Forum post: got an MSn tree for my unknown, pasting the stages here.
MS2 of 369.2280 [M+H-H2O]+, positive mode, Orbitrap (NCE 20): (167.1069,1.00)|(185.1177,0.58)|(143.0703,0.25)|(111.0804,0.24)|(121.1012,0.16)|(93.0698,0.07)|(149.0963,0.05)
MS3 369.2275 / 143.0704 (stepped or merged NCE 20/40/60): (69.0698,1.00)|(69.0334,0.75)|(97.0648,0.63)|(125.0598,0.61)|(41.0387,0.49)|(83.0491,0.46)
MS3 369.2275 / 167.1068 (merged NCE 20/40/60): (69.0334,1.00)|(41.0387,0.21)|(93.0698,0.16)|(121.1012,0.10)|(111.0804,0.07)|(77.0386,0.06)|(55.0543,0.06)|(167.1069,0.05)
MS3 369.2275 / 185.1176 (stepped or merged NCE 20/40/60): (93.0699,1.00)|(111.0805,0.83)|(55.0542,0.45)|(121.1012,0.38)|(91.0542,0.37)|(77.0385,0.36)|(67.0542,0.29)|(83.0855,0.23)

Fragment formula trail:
C20H33O6+, minus C13H22O3 gives C7H11O3+
C20H33O6+, minus C10H18O4 gives C10H15O2+
C20H33O6+, minus C10H16O3 gives C10H17O3+
Formula: C20H34O7
Class: Organic acids and derivatives > Carboxylic acids and derivatives > Dicarboxylic acids and derivatives
Smiles: C(C)(C(=O)OC(C)CC1CCC(C(C)C(=O)O)O1)C1CCC(CC(C)O)O1
Name: 2-[5-[2-[2-[5-(2-hydroxypropyl)oxolan-2-yl]propanoyloxy]propyl]oxolan-2-yl]propanoic acid
